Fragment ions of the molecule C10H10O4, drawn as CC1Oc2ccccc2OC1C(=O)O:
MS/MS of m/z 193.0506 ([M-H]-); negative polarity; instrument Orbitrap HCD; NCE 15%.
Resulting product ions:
# Peak m/z  abundance
108.0213  35
109.0291  7
149.0603  100
193.0502  15
